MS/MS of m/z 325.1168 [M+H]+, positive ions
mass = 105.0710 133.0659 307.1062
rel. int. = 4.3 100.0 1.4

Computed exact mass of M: 324.1086. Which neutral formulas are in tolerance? C12H25N2O2PS2 (+0.1 ppm), C16H15F3N2O2 (+3.0 ppm), C11H16ClF3N6 (+5.6 ppm), C13H22ClFN2O2S (+6.4 ppm); 62 CHNOPSFCl formulas within 10 ppm. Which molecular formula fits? C16H15F3N2O2. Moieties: amide; benzene ring; pyridine; trifluoromethyl. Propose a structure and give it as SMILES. Cc1cccc(C(=O)Nc2cccn(CC(F)(F)F)c2=O)c1C. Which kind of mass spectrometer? Bruker timsTOF Pro 2. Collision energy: 20 eV. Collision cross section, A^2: 171.3.
